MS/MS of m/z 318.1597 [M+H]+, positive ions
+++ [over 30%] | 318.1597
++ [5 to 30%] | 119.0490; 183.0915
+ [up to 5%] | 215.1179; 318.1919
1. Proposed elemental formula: C20H19N3O
2. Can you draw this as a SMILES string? Cc1ccccc1C(=O)NCCc1cnc(-c2ccccc2)nc1
3. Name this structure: 2-methyl-N-(2-(2-phenylpyrimidin-5-yl)ethyl)benzamide
4. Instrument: Orbitrap ID-X
5. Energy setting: NCE 20
